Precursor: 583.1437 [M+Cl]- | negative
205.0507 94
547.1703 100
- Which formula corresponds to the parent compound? C23H32O15
- Unsaturation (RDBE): 8
- What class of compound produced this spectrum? Hydroxycinnamic acids and derivatives
- Annotated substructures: ester; phenol; alcohol; methoxy; glycoside; benzene ring
- Assigned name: Sibiricose A6
- Putative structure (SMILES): COc1cc(C=CC(=O)OC2C(O)C(CO)OC2(CO)OC2OC(CO)C(O)C(O)C2O)cc(OC)c1O
- Found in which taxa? Polygala tenuifolia, Polygala sibirica and 2 more
- Which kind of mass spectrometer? Orbitrap ID-X
- Which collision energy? NCE 20%
